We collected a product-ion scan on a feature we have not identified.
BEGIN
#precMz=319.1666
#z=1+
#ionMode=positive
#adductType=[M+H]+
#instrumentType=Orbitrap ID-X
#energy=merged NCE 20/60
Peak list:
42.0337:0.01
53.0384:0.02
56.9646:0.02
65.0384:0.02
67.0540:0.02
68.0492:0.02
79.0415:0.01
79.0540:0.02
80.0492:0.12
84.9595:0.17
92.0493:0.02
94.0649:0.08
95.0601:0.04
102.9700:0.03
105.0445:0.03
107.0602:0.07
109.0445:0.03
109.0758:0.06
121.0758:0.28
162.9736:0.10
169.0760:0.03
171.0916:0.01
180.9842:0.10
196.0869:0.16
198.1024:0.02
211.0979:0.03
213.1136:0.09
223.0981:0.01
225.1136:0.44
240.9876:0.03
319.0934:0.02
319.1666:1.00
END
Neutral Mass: 318.1593
Precursor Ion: C18H19N6+
Fragments: 225.1136 C13H13N4+, 213.1136 C12H13N4+, 196.0869 C12H10N3+, 121.0758 C7H9N2+, 80.0492 C5H6N+
Formula: C18H18N6
Rdbe: 13
Groups: aniline nitrogen; pyridine; pyrazole; pyrimidine
Smiles: N1(c2nc(-c3cccnc3)nc3c2CCC3)CCc2cn[nH]c2C1
